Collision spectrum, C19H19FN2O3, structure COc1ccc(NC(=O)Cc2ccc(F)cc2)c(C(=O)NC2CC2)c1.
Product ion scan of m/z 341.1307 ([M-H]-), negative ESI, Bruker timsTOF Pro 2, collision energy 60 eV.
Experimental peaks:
+++ [30-100%]:
107.038 118.030 161.036
++ [5-30%]:
135.027 160.029 162.055 174.056 189.067
